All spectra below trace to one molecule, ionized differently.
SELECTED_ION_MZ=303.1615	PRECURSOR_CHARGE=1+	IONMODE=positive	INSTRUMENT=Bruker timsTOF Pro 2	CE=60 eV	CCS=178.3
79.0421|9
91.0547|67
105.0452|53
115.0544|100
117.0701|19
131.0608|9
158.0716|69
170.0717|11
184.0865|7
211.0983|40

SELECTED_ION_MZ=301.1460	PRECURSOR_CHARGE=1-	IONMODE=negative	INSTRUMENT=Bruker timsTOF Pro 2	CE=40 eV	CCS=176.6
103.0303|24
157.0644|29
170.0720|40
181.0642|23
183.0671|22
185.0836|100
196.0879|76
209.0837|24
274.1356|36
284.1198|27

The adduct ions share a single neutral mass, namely 302.1542 from 303.1615 as [M+H]+, 302.1533 from 301.1460 as [M-H]-.
formula: C19H18N4
fragments: from the [M+H]+ precursor, 211.0983 C12H11N4+; 158.0716 C9H8N3+; 115.0544 C9H7+; 105.0452 C6H5N2+; 91.0547 C7H7+
name: 6-methyl-N-(2-phenylcyclopropyl)-2-(pyridin-4-yl)pyrimidin-4-amine
smiles: Cc1cc(NC2CC2c2ccccc2)nc(-c2ccncc2)n1
